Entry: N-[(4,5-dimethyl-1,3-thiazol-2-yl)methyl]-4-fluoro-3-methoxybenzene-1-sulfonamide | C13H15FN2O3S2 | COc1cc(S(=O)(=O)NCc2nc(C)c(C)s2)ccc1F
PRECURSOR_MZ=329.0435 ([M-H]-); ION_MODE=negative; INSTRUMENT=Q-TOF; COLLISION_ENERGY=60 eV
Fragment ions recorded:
127.0191=4.2%; 125.0414=5.0%; 112.0212=10.1%; 110.0172=100.0%; 96.9975=10.3%; 89.0030=16.9%; 81.9750=41.3%; 78.0341=21.6%
CCS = 185.5
